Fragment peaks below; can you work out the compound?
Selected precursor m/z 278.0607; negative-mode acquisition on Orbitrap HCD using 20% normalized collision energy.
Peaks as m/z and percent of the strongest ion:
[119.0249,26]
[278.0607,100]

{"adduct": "[M-H]-", "neutral_mass": "279.0678", "formula": "C12H13N3O3S", "groups": "amide; nitrile; sulfonamide; pyridine", "smiles": "N#Cc1cncc(S(=O)(=O)NC(=O)C2CCCC2)c1"}
